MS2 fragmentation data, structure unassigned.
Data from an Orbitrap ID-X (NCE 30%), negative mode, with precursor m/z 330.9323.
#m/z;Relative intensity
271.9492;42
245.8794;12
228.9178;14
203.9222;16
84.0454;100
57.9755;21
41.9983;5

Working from [M-H]-: M = 330.9323 + 1.0073 = 331.9396 Da.
Elemental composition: C11H10BrClN2OS, +3.0 ppm, RDBE 7.
MS2 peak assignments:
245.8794 C7H2BrClNS-, loss of C4H7NO
203.9222 C6H4BrClN-, loss of C5H5NOS
84.0454 C4H6NO-, loss of C7H3BrClNS
57.9755 CNS-, loss of C10H9BrClNO
41.9983 CNO-, loss of C10H9BrClNS; cyanate
It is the C11H10BrClN2OS compound drawn as C(=S)(NC(=O)C1CC1)Nc1ccc(Br)c(Cl)c1.
